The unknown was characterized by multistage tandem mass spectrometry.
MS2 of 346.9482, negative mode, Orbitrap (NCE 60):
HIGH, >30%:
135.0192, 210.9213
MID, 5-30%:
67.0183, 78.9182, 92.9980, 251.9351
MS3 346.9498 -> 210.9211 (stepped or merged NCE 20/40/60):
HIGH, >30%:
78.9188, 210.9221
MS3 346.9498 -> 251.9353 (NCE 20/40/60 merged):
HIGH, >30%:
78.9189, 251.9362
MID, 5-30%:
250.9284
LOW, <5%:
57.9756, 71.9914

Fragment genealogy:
C14H8BrN2O2S- -(C5H3O2)-> C9H5BrN2S-
1. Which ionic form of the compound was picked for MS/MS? [M-H]-
2. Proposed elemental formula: C14H9BrN2O2S
3. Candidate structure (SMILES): O=C(Nc1nc(-c2ccc(Br)cc2)cs1)c1ccco1
